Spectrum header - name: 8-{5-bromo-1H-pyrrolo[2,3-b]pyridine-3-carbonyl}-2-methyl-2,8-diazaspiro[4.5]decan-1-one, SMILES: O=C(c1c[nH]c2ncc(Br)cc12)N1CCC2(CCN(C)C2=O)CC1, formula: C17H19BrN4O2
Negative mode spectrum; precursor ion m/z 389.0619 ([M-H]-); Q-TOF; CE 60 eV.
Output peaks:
Mass	Height	label
78.918	100	Br-
193.949	44	C7H3BrN2-
389.062	29	C17H18BrN4O2-
194.956	23	C7H4BrN2-
221.944	10	C8H3BrN2O-
143.025	8	C8H3N2O-
309.136	6	C17H17N4O2-
222.951	6	C8H4BrN2O-
